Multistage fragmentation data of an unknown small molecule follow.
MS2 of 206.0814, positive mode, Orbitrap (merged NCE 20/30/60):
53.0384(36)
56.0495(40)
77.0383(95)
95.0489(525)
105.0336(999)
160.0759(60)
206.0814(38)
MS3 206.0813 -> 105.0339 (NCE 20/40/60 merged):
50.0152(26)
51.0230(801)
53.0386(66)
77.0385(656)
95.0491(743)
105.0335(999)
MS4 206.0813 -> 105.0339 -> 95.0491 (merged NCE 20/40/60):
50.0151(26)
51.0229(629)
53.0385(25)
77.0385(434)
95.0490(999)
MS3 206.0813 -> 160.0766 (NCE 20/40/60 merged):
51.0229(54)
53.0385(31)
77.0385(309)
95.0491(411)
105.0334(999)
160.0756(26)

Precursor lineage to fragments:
C11H12NO3+ -(C4H7NO2)-> C7H5O+
C11H12NO3+ -(CH2O2)-> C10H10NO+
adduct	[M+H]+
formula	C11H11NO3
smiles	O=C(O)C1CCN1C(=O)c1ccccc1
